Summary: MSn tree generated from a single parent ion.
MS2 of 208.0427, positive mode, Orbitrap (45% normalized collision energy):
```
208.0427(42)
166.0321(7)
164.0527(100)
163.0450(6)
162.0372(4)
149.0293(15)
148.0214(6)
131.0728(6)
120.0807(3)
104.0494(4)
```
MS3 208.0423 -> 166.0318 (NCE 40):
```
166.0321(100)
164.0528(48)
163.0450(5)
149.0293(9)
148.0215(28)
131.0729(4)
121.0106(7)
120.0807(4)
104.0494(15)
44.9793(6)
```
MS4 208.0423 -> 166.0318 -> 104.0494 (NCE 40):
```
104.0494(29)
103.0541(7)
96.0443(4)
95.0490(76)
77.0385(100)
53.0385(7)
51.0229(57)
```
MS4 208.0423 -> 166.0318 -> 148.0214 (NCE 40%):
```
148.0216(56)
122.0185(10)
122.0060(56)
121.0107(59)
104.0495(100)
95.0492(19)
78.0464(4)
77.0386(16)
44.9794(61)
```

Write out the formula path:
C10H10NO2S+ -(C2H2O)-> C8H8NOS+ -(CH2OS)-> C7H6N+
C10H10NO2S+ -(C2H2O)-> C8H8NOS+ -(H2O)-> C8H6NS+
What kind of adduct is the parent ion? [M+H]+. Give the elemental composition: C10H9NO2S. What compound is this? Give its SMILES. Cc1cc(C)c2cc(C(=O)O)sc2n1.
